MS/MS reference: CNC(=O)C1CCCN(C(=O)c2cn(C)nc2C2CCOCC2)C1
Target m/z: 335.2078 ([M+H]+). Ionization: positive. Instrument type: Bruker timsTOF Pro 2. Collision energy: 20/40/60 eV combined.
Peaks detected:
# DOMINANT (> 30 %)
193.098 [C10H13N2O2+] / 147.092 [C9H11N2+]
# INTERMEDIATE (5–30 %)
335.208 [C17H27N4O3+] / 165.103 [C9H13N2O+] / 149.071 [C8H9N2O+] / 106.065 [C7H8N+] / 123.056 [C6H7N2O+] / 137.108 [C8H13N2+] / 121.077 [C7H9N2+] / 132.069 [C8H8N2+] / 95.060 [C5H7N2+] / 175.087 [C10H11N2O+]
